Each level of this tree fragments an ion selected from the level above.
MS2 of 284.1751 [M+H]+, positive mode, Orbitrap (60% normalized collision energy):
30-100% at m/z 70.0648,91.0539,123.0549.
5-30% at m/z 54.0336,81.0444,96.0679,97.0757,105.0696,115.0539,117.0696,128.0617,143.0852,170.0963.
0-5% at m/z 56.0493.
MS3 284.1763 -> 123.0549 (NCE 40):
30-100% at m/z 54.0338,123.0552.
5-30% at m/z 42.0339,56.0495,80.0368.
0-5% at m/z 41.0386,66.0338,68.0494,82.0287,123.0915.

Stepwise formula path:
C17H22N3O+ -(C11H15N)-> C6H7N2O+
1. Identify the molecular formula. C17H21N3O
2. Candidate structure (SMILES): Cc1cc(C(=O)N2CCCC2Cc2ccccc2)n(C)n1
